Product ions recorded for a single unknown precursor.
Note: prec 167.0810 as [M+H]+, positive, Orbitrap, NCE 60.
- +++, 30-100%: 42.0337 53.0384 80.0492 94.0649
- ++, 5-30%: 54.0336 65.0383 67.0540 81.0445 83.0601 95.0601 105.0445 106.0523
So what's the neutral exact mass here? 166.0742. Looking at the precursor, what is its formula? C8H11N2O2+. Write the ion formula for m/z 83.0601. C4H7N2+. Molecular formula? C8H10N2O2. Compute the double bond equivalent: 5. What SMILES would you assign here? Cn1cc(C(=O)O)c(C2CC2)n1.
